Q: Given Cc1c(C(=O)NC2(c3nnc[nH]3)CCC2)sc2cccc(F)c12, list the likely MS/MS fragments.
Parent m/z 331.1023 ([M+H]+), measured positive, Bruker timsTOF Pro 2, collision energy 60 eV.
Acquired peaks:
BIG PEAKS (> 30 %): 145.0110, 165.0173, 193.0120
MID-SIZE PEAKS (5–30 %): 78.0344, 101.0390, 107.0482, 121.0454, 122.0718, 133.0453
SMALL PEAKS (≤ 5 %): 95.0608
Ion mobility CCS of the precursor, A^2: 177.6
